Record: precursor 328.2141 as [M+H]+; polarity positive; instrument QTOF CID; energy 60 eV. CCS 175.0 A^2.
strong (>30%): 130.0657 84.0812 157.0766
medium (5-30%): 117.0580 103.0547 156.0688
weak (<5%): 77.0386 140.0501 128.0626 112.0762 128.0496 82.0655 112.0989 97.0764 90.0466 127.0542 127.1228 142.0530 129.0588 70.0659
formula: C18H25N5O
smiles: CN(C)C1CCCN(C(=O)NCc2ccccc2-n2cccn2)C1
name: 3-(dimethylamino)-N-{[2-(1H-pyrazol-1-yl)phenyl]methyl}piperidine-1-carboxamide
